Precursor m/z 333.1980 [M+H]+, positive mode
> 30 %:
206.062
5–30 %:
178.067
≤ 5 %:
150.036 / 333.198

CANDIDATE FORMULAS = C19H25FN2O2 (+2.2 ppm), C17H30FO3P (-2.8 ppm), C18H30ClFO2 (-3.3 ppm), C24H25F (-10.0 ppm); 27 CHNOPSFCl formulas within 10 ppm
FORMULA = C19H25FN2O2
FRAGMENTS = 206.062 C11H9FNO2+, 178.067 C10H9FNO+
SMILES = CCC1CCCCCN1C(=O)c1cc(N2CCCC2=O)ccc1F
INSTRUMENT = Bruker timsTOF Pro 2
COLLISION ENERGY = 40 eV
CCS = 176.9
